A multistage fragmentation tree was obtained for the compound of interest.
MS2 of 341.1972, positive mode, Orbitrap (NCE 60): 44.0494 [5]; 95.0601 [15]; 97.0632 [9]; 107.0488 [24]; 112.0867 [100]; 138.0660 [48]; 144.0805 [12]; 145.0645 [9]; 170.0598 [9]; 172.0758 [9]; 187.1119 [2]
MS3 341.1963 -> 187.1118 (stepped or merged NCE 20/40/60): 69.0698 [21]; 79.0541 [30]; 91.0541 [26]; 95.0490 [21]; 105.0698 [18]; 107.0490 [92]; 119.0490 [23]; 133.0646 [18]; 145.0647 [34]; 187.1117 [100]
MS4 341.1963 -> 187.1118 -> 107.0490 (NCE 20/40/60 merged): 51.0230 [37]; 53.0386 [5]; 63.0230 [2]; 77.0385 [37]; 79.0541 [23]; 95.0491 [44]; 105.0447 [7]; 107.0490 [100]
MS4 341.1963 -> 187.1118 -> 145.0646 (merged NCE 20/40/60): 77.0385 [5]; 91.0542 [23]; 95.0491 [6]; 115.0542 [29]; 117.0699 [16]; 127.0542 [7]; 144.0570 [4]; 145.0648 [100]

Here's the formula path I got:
C19H25N4O2+ -(C6H10N4O)-> C13H15O+ -(C6H8)-> C7H7O+
C19H25N4O2+ -(C6H10N4O)-> C13H15O+ -(C3H6)-> C10H9O+
1. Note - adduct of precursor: [M+H]+
2. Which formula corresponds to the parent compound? C19H24N4O2
3. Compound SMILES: Cc1cc(NC(=O)NC2CC3(CCCC3)Oc3ccccc32)n(C)n1
